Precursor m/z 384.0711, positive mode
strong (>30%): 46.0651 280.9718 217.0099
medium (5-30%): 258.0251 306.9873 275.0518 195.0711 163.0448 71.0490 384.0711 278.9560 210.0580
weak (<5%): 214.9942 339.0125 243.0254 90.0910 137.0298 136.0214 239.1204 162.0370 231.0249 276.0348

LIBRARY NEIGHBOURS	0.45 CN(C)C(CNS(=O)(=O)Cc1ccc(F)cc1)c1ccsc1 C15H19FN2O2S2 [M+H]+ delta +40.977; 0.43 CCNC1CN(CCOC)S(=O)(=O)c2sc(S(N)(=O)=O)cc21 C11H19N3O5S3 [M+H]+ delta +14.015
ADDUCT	[M+H]+
NEUTRAL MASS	383.0643
FORMULA	C12H21N3O5S3
FRAGMENTS	306.9873 C9H11N2O4S3+, 280.9718 C7H9N2O4S3+, 278.9560 C7H7N2O4S3+, 275.0518 C10H15N2O3S2+, 258.0251 C10H12NO3S2+, 217.0099 C7H9N2O2S2+, 71.0490 C4H7O+, 46.0651 C2H8N+
NAME	Brinzolamide
SMILES	CCNC1CN(CCCOC)S(=O)(=O)c2sc(S(N)(=O)=O)cc21
INSTRUMENT	Orbitrap ID-X
COLLISION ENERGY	20% (normalized)
